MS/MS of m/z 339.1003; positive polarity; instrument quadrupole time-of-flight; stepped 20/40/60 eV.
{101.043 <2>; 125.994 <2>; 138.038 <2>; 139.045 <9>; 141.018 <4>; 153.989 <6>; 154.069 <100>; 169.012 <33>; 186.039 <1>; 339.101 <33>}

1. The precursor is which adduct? [M+H]+
2. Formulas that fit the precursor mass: C16H19FN2OS2 (+2.2 ppm), C15H15F5O3 (-3.3 ppm), C16H20ClN2O2P (-6.1 ppm); 91 CHNOPSFCl formulas within 10 ppm
3. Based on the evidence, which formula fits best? C16H19FN2OS2
4. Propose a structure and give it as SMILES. s1c(CCNC(=O)c2c(F)cccc2SC)nc(CC)c1C
